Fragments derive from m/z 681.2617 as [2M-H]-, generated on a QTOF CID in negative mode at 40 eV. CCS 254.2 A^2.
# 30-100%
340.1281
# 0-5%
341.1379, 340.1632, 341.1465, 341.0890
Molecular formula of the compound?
C16H18F3N3O2
